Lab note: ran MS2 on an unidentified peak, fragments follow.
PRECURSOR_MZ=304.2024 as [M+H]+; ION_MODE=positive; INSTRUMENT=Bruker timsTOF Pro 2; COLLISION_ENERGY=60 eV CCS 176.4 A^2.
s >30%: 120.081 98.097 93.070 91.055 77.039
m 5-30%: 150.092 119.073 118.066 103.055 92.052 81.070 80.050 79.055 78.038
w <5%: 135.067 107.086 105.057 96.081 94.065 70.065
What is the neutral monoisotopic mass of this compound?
303.1947
Determine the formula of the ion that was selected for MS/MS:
C17H26N3O2+
Fragment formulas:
150.092 C9H12NO+; 120.081 C8H10N+; 103.055 C8H7+; 98.097 C6H12N+; 92.052 C6H6N+; 91.055 C7H7+; 79.055 C6H7+; 77.039 C6H5+
Annotate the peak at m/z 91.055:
C7H7+
Neutral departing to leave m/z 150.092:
C8H14N2O
Based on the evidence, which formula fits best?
C17H25N3O2
What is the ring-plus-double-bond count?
7
Which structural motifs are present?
amide, pyridine, piperidine
Deduced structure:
CC(=O)N1CCCC(CNC(=O)c2ccc(C(C)C)cn2)C1
